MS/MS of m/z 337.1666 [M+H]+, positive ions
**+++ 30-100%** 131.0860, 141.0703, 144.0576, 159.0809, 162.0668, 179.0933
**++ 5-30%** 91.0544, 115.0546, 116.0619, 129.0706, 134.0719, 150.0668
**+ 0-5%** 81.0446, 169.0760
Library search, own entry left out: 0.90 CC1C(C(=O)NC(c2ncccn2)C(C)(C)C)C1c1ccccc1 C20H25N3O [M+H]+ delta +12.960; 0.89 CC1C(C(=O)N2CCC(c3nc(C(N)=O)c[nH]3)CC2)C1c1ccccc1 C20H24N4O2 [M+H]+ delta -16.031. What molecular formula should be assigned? C19H20N4O2. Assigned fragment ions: 179.0933 C8H11N4O+; 162.0668 C8H8N3O+; 144.0576 C8H6N3+; 141.0703 C11H9+; 131.0860 C10H11+. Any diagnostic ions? 91.0544 = benzyl/tropylium. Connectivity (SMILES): c1(CCNC(=O)C2CC2c2ccccc2C)nnc(-c2ccco2)[nH]1. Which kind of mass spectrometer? Bruker timsTOF Pro 2. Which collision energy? 40 eV. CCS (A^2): 184.5.
